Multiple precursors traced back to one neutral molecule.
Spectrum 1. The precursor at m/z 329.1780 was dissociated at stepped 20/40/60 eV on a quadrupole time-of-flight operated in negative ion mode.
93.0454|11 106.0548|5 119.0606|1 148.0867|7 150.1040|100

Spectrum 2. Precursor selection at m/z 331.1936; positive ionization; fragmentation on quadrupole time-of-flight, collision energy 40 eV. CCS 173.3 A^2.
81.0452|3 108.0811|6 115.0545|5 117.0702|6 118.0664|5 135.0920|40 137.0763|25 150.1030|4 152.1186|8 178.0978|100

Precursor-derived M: 330.1853 from 329.1780 as [M-H]-; 330.1863 from 331.1936 as [M+H]+.
{"formula": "C18H23FN4O", "fragments": "from the [M+H]+ precursor, 178.0978 C9H12N3O+, 152.1186 C8H14N3+, 137.0763 C9H10F+, 135.0920 C8H11N2+, 117.0702 C9H9+", "smiles": "Cc1ccc(C(C)NC(=O)N2CCC(c3c[nH]cn3)CC2)cc1F", "name": "N-[(1R)-1-(3-fluoro-4-methylphenyl)ethyl]-4-(1H-imidazol-4-yl)piperidine-1-carboxamide"}
